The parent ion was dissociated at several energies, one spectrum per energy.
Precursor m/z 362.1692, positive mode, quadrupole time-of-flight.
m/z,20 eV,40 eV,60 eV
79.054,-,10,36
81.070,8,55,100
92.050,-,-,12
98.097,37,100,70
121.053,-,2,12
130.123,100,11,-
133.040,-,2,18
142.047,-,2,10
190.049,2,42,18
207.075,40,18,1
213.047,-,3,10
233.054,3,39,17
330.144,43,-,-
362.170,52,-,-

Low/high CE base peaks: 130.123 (C7H16NO+) / 81.070 (C6H9+).
adduct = [M+H]+
formula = C16H22F3N3O3
smiles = COC1CCCCC1NC(=O)NCc1ccnc(OCC(F)(F)F)c1
name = 3-[(1S,2S)-2-methoxycyclohexyl]-1-{[2-(2,2,2-trifluoroethoxy)pyridin-4-yl]methyl}urea
